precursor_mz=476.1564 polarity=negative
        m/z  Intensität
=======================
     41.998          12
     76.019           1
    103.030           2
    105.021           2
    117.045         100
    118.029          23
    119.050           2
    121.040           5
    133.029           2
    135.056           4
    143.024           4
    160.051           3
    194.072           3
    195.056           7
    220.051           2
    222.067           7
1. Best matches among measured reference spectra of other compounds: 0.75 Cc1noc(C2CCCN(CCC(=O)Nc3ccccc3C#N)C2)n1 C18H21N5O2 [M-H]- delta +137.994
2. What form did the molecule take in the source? [M+HCOO]-
3. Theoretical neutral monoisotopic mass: 431.1594
4. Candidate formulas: C14H26F5NO8 (+0.8 ppm), C19H25F3N3O3P (-0.8 ppm), C15H22F5N5O4 (-2.3 ppm), C23H21N5O4 (-2.7 ppm); 84 CHNOPSFCl formulas within 5 ppm
5. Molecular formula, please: C23H21N5O4
6. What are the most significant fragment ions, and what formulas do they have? 118.029 C7H4NO-, 117.045 C7H5N2-, 41.998 CNO-
7. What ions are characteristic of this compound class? 41.998 = cyanate
8. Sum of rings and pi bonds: 16
9. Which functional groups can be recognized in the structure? amide, methoxy, benzene ring, pyridine
10. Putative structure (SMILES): COc1ccccc1C=NNC(=O)c1cccc(C(=O)NN=Cc2ccccc2OC)n1
11. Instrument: Orbitrap ID-X
12. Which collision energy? NCE 60
